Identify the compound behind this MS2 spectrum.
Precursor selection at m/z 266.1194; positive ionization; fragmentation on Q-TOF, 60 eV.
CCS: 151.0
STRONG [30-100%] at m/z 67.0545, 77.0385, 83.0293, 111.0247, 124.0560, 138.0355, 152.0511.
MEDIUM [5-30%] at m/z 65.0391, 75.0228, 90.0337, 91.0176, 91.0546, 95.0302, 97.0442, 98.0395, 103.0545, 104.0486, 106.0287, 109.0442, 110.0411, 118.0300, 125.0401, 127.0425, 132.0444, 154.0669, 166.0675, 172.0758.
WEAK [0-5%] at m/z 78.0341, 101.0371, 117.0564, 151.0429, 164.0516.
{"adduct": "[M+H]+", "formula": "C14H16FNO3", "groups": "amide, benzene ring, aryl fluoride", "smiles": "O=C(C1CCCOC1)N1CCOc2cccc(F)c21", "name": "5-fluoro-4-(oxane-3-carbonyl)-3,4-dihydro-2H-1,4-benzoxazine"}
